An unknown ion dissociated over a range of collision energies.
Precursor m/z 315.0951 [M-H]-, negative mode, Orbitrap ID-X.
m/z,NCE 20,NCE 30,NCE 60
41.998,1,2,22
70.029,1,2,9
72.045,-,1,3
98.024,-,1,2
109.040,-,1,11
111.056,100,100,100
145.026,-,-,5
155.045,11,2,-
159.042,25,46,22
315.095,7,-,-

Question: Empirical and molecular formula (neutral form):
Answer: C14H15F3N2O3
Question: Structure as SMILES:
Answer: FC(F)(F)c1ccccc1CN1CCNC(=O)C1CC(=O)O
